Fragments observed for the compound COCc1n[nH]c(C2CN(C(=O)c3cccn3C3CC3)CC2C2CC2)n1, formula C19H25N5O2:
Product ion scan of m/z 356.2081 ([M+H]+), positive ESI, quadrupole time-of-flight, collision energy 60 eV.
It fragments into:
106.065 999 C7H8N+
79.054 269 C6H7+
77.039 237 C6H5+
134.061 218 C8H8NO+
78.034 74 C5H4N+
92.051 46 C6H6N+
160.087 33 C9H10N3+
94.029 23 C5H4NO+
80.050 20 C5H6N+
Ion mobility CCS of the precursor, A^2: 185.2
